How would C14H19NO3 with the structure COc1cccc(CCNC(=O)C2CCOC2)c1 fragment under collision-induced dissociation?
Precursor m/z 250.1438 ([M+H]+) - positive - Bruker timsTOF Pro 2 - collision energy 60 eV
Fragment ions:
Strong (30-100%): 77.039 [C6H5+] 79.055 [C6H7+] 91.055 [C7H7+] 103.055 [C8H7+] 105.070 [C8H9+]. Medium (5-30%): 102.047 [C8H6+] 108.057 [C7H8O+] 119.050 [C8H7O+] 120.058 [C8H8O+] 135.081 [C9H11O+]. Weak (0-5%): 92.026 [C6H4O+] 94.042 [C6H6O+] 105.035 [C7H5O+] 109.066 [C7H9O+] 145.067 [C10H9O+].
CCS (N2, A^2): 156.9
